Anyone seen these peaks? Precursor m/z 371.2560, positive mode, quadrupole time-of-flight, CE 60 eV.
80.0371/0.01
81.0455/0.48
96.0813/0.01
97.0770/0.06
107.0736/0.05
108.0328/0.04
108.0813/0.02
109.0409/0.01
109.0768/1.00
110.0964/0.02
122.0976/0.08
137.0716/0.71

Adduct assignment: [M+H]+
Neutral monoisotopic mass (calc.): 370.2481
Candidate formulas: C20H30N6O (+1.7 ppm), C15H30F4N6 (+5.2 ppm), C14H35ClN6O3 (+7.6 ppm), C21H35FO4 (-8.7 ppm); 27 CHNOPSFCl formulas within 10 ppm
Assigned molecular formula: C20H30N6O
Which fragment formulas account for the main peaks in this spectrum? 137.0716 C7H9N2O+, 109.0768 C6H9N2+, 81.0455 C4H5N2+
Tentative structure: n1(CC)ccnc1CN(C(=O)c1cc(CCC)n[nH]1)C1CC12CCNCC2
